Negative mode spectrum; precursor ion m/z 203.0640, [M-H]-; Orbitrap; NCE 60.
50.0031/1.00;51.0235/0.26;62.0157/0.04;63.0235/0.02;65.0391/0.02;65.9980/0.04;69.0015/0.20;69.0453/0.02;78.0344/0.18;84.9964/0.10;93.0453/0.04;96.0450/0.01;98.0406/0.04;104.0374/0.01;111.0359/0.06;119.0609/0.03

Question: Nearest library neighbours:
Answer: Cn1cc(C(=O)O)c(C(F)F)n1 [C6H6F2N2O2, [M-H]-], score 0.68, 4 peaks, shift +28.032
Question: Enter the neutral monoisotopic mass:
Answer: 204.0710
Question: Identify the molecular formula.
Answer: C8H10F2N2O2
Question: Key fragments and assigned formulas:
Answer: 119.0609 C7H7N2-; 111.0359 C5H4FN2-; 93.0453 C5H5N2-
Question: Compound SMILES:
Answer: CCn1nc(C)c(C(=O)O)c1C(F)F
Question: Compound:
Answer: 5-(difluoromethyl)-1-ethyl-3-methyl-1H-pyrazole-4-carboxylic acid
